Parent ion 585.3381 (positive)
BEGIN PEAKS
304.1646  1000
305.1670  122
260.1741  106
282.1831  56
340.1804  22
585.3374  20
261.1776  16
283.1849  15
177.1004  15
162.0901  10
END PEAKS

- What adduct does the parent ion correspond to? [2M+Na]+
- Write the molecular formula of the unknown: C14H23N3O3
- Structural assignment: CC(C)N1CCCC(n2nc(C(C)(C)C)oc2=O)C1=O
- MS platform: Bruker timsTOF Pro 2
- Collision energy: stepped 20/40/60 eV
- Collision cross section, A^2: 247.1
